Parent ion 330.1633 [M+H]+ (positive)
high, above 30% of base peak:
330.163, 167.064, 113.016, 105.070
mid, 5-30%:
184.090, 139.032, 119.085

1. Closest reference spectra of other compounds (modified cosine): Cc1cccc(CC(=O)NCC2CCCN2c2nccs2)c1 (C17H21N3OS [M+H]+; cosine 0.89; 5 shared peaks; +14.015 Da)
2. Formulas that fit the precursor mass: C18H23N3OS (-0.5 ppm), C17H25ClFNO2 (+0.7 ppm), C14H26ClF2NO3 (-2.7 ppm), C15H21F2N3O3 (+2.8 ppm); 18 CHNOPSFCl formulas within 5 ppm
3. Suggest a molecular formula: C18H23N3OS
4. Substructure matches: amide; benzene ring; piperidine; thiazole
5. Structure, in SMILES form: Cc1ccccc1CCC(=O)NC1CCN(c2nccs2)CC1
6. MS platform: Orbitrap ID-X
7. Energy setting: NCE 20/45/60 merged
